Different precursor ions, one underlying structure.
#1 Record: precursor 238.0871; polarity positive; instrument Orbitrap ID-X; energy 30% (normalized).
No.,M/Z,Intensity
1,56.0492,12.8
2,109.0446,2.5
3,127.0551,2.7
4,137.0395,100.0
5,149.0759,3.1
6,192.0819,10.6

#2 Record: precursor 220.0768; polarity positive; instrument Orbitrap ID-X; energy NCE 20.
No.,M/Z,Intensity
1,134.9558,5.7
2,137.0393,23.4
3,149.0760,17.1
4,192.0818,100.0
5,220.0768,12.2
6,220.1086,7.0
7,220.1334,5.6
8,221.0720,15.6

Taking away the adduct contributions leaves 237.0798 from 238.0871 as [M+H]+, 237.0801 from 220.0768 as [M+H-H2O]+.
formula: C12H12FNO3
fragments: from the [M+H-H2O]+ precursor, 192.0818 C11H11FNO+; 137.0393 C8H6FO+
smiles: Cc1cc(F)cc(C(=O)NC2(C(=O)O)CC2)c1
